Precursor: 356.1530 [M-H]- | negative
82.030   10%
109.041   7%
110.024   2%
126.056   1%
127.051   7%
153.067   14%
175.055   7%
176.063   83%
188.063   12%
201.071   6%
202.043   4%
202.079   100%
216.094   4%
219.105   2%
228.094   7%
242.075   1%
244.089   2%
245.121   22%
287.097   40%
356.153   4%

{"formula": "C18H20FN5O2", "precursor_ion": "C18H19FN5O2-", "fragments": "287.097 C14H12FN4O2-, 245.121 C13H14FN4-, 202.079 C11H9FN3-, 176.063 C9H7FN3-, 153.067 C7H9N2O2-", "smiles": "O=C1CCC(C(=O)N2CCN(c3cc(-c4ccccc4F)n[nH]3)CC2)N1", "instrument": "Bruker timsTOF Pro 2", "collision_energy": "40 eV", "ccs": "192.7"}
